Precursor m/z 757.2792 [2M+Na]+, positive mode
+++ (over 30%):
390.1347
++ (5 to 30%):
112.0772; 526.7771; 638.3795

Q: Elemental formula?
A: C19H18FN5O2
Q: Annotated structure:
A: n1nn(CCC(=O)Nc2ccc3c(c2F)CCNC3)c(=O)c2ccccc12
Q: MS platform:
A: Bruker timsTOF Pro 2
Q: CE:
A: 40 eV
Q: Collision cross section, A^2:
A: 259.8
